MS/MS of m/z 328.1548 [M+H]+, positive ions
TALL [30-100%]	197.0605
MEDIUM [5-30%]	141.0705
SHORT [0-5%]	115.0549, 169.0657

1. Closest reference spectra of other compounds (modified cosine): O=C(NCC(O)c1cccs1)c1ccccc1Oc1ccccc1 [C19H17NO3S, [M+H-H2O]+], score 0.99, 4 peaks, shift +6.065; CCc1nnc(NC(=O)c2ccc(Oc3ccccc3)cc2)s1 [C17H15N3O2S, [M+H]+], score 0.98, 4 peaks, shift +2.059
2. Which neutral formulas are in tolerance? C19H21NO4 (+1.4 ppm), C17H18FN5O (-6.2 ppm), C9H23Cl2N9 (+6.7 ppm), C17H20F3NO2 (+8.9 ppm); 39 CHNOPSFCl formulas within 10 ppm
3. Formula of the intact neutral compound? C19H21NO4
4. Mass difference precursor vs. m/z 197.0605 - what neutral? C6H13NO2
5. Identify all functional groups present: amide; alcohol; methoxy; benzene ring; pyrrolidine
6. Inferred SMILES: COC1CC(CO)N(C(=O)c2ccc(Oc3ccccc3)cc2)C1
7. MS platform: Bruker timsTOF Pro 2
8. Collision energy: 40 eV
9. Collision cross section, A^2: 182.5
